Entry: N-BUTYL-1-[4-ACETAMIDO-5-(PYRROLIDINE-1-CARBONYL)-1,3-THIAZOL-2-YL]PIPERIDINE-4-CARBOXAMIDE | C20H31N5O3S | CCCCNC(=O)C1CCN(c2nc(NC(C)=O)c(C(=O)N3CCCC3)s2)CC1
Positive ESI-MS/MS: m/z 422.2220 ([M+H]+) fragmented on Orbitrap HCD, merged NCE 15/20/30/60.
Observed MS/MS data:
M/Z	INTENSITY	ion
55.054	4	C4H7+
72.080	58	C4H10N+
74.096	12	C4H12N+
154.007	4	C5H4N3OS+
168.138	6	C10H18NO+
180.059	3	C8H10N3S+
196.018	20	C7H6N3O2S+
206.074	3	C10H12N3S+
208.054	27	C9H10N3OS+
210.160	21
236.049	8	C10H10N3O2S+
250.064	27	C11H12N3O2S+
278.059	11	C12H12N3O3S+
281.143	12	C13H21N4OS+
309.138	35	C14H21N4O2S+
351.149	100	C16H23N4O3S+
